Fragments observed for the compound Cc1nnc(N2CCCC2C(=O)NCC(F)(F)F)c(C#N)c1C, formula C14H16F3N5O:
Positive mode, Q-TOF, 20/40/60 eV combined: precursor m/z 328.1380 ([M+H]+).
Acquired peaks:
132.056 4
144.057 2
145.065 4
149.083 3
173.084 4
174.097 2
184.088 7
185.086 2
186.091 4
201.114 100
229.109 16 C12H13N4O+
328.139 14 C14H17F3N5O+
